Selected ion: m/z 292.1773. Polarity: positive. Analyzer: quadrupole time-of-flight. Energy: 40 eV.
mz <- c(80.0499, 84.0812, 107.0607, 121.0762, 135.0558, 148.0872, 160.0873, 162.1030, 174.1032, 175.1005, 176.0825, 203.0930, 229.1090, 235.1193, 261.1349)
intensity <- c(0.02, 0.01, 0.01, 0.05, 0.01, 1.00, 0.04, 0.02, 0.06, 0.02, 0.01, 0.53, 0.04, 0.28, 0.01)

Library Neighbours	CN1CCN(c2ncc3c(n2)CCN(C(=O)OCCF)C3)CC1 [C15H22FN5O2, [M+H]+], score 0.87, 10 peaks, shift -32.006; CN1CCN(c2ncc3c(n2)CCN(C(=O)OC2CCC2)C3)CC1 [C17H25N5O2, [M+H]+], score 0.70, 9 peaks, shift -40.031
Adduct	[M+H]+
Formula	C14H21N5O2
Precursor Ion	C14H22N5O2+
Smiles	COC(=O)N1CCc2nc(N3CCN(C)CC3)ncc2C1
Name	methyl 2-(4-methylpiperazin-1-yl)-5H,6H,7H,8H-pyrido[4,3-d]pyrimidine-6-carboxylate
